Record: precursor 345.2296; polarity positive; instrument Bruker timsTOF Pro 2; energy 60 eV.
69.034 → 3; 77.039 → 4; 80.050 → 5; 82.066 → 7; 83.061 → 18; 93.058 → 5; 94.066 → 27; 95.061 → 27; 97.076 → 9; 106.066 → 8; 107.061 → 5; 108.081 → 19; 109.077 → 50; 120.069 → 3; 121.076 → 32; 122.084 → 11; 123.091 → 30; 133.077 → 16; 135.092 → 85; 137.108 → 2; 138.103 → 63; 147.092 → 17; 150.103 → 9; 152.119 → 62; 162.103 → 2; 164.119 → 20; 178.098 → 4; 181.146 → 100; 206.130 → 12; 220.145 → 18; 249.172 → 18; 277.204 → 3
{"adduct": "[M+H]+", "formula": "C19H28N4O2", "smiles": "Cn1cncc1C1CN(C(=O)CC2CCC2)CC1CNC(=O)C1CC1"}
